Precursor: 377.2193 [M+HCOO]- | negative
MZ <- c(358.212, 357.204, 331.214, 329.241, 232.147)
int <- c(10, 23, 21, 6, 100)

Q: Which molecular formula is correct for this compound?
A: C18H28N4O2
Q: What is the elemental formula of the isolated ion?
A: C19H29N4O4-
Q: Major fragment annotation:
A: 331.214 C18H27N4O2-; 232.147 C13H18N3O-
Q: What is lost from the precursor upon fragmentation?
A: CH2O2 (formic acid from the adduct) to 331.214
Q: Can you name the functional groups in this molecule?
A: amide, urea, pyridine, piperidine
Q: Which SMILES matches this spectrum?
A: CC(C)(C)NC(=O)N1CCC(NC(=O)CCc2ccncc2)CC1
Q: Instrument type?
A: Bruker timsTOF Pro 2
Q: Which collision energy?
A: 20 eV
Q: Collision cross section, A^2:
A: 195.6
